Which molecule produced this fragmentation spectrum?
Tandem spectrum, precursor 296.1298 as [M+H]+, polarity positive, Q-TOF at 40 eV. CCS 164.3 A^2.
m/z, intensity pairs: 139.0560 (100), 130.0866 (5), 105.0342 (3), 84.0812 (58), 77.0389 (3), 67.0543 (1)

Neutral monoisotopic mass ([M+H]+): 296.1298 - 1.0073 = 295.1225 Da
Taking C15H18FNO4 from the 26 candidates at 10 ppm (+1.8 ppm error, RDBE 7).
Explained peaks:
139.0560 C8H8FO+, loss of C7H11NO3
130.0866 C6H12NO2+, loss of C9H7FO2
84.0812 C5H10N+, loss of C10H9FO4
Which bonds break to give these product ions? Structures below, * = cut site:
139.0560 *Cc1ccc(OC)c(F)c1
130.0866 *NC1(C(=O)O)CCCC1
84.0812 *NC1(*)CCCC1
With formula C15H18FNO4, the structure that explains the spectrum is COc1ccc(CC(=O)NC2(C(=O)O)CCCC2)cc1F.
